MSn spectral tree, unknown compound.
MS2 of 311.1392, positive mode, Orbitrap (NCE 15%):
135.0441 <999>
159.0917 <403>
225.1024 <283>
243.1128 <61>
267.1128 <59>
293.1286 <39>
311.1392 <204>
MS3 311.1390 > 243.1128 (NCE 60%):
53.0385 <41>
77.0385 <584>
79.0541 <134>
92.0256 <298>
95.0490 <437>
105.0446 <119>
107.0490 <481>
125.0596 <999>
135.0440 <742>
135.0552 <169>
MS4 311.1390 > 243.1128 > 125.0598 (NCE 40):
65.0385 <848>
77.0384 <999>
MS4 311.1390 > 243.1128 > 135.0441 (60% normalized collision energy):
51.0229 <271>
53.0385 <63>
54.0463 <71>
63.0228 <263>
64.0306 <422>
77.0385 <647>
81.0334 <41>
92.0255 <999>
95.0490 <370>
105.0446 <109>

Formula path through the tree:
C18H19N2O3+ -(C4H4O)-> C14H15N2O2+ -(C6H8N2)-> C8H7O2+
{"adduct": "[M+H]+", "formula": "C18H18N2O3", "smiles": "COc1cccc(C(=O)N2c3ccccc3NC(=O)CC2C)c1"}
